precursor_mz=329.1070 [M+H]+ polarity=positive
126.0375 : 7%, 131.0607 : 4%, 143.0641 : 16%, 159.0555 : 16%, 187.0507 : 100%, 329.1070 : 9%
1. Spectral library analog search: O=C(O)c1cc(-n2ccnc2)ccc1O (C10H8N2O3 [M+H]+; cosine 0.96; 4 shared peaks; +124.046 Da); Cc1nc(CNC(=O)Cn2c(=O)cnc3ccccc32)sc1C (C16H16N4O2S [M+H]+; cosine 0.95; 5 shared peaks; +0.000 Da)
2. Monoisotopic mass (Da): 328.0994
3. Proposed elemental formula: C16H16N4O2S
4. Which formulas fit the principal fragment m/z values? 187.0507 C10H7N2O2+; 159.0555 C9H7N2O+; 143.0641 C6H11N2S+; 131.0607 C8H7N2+; 126.0375 C6H8NS+
5. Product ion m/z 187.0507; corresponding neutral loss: C6H10N2S
6. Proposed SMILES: CCc1cnc(CNC(=O)Cn2c(=O)cnc3ccccc32)s1
7. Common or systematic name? N-[(5-ethyl-1,3-thiazol-2-yl)methyl]-2-(2-oxo-1,2-dihydroquinoxalin-1-yl)acetamide
8. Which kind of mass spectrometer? Bruker timsTOF Pro 2
9. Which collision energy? 20 eV
10. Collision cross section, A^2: 174.8
